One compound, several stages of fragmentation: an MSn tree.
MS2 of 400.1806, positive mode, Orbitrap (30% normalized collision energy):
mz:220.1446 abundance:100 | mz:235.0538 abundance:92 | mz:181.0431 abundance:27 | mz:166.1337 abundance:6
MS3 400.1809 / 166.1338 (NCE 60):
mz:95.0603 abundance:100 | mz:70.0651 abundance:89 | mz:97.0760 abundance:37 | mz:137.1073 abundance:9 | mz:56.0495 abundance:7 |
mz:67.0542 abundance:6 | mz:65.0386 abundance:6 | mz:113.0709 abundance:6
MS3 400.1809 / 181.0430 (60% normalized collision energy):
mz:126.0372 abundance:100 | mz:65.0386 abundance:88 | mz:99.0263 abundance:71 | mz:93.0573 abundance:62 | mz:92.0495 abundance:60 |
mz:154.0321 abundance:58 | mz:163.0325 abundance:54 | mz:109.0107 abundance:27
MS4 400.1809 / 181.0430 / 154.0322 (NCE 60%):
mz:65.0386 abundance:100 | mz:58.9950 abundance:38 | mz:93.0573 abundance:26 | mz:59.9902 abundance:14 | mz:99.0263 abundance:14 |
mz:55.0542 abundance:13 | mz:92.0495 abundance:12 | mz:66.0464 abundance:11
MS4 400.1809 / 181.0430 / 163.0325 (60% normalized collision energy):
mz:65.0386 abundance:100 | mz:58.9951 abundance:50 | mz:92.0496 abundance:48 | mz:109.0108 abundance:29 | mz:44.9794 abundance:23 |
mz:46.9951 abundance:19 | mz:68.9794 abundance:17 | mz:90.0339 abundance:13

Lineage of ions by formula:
C20H26N5O2S+, minus C11H10N2O2S gives C9H16N3+
C20H26N5O2S+, minus C12H17N3O gives C8H9N2OS+, minus CHN gives C7H8NOS+
C20H26N5O2S+, minus C12H17N3O gives C8H9N2OS+, minus H2O gives C8H7N2S+
PRECURSOR_TYPE: [M+H]+
State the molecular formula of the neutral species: C20H25N5O2S
Annotation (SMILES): Cc1cc(C2CCCN(C(=O)CCn3cnc4sc(C)c(C)c4c3=O)C2)n[nH]1
What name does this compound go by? 5,6-dimethyl-3-{3-[3-(3-methyl-1H-pyrazol-5-yl)piperidin-1-yl]-3-oxopropyl}-3H,4H-thieno[2,3-d]pyrimidin-4-one
